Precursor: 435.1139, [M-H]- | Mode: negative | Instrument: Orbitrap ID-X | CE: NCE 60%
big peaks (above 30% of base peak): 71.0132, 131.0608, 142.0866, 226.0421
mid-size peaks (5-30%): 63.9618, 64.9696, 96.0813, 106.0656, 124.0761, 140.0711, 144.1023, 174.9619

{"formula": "C21H25ClN2O4S", "fragments": "226.0421 C14H9ClN-, 142.0866 C7H12NO2-, 71.0132 C3H3O2-", "smiles": "c1c(Cl)ccc2c1S(=O)(=O)N(C)c1ccccc1C2NCCCCCCC(=O)O", "name": "Tianeptine"}
